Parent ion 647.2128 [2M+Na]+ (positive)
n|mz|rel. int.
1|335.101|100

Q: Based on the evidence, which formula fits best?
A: C17H16N2O4
Q: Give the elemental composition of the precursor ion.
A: C34H32N4NaO8+
Q: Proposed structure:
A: O=C(NC1(C(=O)O)CC1)c1cccc(OCc2cccnc2)c1
Q: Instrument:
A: Bruker timsTOF Pro 2
Q: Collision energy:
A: stepped 20/40/60 eV
Q: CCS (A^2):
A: 290.6
